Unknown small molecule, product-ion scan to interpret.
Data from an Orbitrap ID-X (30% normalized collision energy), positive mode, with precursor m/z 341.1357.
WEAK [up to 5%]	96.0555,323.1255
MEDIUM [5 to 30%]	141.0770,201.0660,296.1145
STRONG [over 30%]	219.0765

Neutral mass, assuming [M+H]+: 341.1357 - 1.0073 = 340.1284 Da.
Entry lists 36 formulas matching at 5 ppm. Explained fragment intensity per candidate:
C16H16N6O3 +0.1 ppm, 100%
C11H17ClN10O +2.6 ppm, 100%
C10H22Cl2N8O -2.8 ppm, 100%
C13H17FN6O4 -3.3 ppm, 100%
C14H21N4O4P -4.8 ppm, 100%
Candidate C16H16N6O3 preferred (+0.1 ppm, RDBE 12); candidates such as C11H17ClN10O achieve the same coverage only with more heteroatom kinds.
Sub-formulas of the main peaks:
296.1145 C15H14N5O2+, loss of formamide (or NH3 + CO) (CH3NO)
201.0660 C11H9N2O2+, loss of C5H8N4O
141.0770 C5H9N4O+, loss of C11H8N2O2
Substructure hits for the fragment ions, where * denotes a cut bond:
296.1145 *Cn1cc(NC(=O)c2cc(-c3cccc(OC)c3)n[nH]2)cn1
201.0660 *C(=O)c1cc(-c2cccc(OC)c2)n[nH]1
141.0770 *Nc1cnn(CC(N)=O)c1
Confirmed: COc1cccc(-c2cc(C(=O)Nc3cnn(CC(N)=O)c3)[nH]n2)c1 (C16H16N6O3).
Heads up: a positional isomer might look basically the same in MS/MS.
